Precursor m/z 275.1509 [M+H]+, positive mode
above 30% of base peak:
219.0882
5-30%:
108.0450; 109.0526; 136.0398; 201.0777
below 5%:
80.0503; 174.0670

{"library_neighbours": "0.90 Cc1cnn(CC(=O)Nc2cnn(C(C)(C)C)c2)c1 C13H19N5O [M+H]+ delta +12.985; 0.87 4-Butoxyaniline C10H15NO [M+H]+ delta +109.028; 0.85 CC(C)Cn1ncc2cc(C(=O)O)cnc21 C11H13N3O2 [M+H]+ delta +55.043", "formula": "C14H18N4O2", "groups": "amide, pyridine, pyrazole", "smiles": "Cc1cc(C(=O)Nc2cnn(C(C)(C)C)c2)cc(O)n1", "instrument": "Bruker timsTOF Pro 2", "collision_energy": "20/40/60 eV combined", "ccs": "176.4"}
